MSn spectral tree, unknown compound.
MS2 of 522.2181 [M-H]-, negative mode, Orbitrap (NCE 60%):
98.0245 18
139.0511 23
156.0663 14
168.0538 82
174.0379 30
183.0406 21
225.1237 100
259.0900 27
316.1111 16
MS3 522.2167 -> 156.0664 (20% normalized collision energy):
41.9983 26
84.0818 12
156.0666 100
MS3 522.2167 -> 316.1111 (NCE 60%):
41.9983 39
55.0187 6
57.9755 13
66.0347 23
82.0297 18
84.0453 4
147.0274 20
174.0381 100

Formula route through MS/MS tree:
C27H32N5O4S- -(C20H22N4OS)-> C7H10NO3-
C27H32N5O4S- -(C11H14N2O2)-> C16H18N3O2S-
Formula: C27H33N5O4S
Class: Organic acids and derivatives > Carboxylic acids and derivatives > Amino acids, peptides, and analogues
Smiles: CC(C)(C)C(NC(=O)C1(C#N)CC1)C(=O)N1CC(O)CC1C(=O)NCc1ccc(-c2scnc2C)cc1
